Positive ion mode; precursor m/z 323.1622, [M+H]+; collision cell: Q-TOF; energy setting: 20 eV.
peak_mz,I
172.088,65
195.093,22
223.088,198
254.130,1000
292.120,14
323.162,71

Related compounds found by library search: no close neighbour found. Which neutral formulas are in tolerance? C9H20ClFN10 (+1.3 ppm), C17H18N6O (+2.2 ppm), C18H23FO4 (-9.7 ppm); 39 CHNOPSFCl formulas within 10 ppm. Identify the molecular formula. C17H18N6O. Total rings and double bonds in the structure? 12. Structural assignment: CNC(=O)c1cccnc1NCc1ccc(Cn2cncn2)cc1.
